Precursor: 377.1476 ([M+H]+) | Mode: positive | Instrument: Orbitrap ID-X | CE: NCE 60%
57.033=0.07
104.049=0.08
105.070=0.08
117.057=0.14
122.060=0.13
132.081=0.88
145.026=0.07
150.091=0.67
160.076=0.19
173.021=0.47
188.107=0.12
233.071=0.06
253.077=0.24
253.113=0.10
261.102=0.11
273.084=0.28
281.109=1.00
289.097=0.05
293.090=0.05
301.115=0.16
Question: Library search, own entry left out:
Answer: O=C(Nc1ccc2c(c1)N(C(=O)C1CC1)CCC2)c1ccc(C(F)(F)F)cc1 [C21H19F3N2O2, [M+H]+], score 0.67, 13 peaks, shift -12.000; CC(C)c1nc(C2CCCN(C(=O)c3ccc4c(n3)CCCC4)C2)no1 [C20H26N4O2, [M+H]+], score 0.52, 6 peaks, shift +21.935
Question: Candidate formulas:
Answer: C20H19F3N2O2 (+1.2 ppm), C17H20F4N2O3 (-1.8 ppm), C15H20ClF3N6 (+3.5 ppm), C14H30ClFN2O2S2 (-4.8 ppm); 57 CHNOPSFCl formulas within 5 ppm
Question: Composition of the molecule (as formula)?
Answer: C20H19F3N2O2
Question: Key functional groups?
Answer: amide, benzene ring, trifluoromethyl
Question: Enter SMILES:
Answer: CCC(=O)N1CCCc2ccc(NC(=O)c3ccccc3C(F)(F)F)cc21
